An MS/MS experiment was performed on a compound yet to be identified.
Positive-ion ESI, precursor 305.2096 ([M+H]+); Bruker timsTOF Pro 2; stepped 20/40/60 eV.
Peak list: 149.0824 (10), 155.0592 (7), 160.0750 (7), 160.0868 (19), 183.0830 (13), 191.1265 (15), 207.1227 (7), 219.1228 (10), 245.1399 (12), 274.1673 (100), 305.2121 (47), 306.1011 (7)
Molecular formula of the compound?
C15H24N6O
Structure, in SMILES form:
CCN(CC)CCn1cc(NC(=O)Cn2cc(C)cn2)cn1
Common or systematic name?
N-{1-[2-(diethylamino)ethyl]-1H-pyrazol-4-yl}-2-(4-methyl-1H-pyrazol-1-yl)acetamide
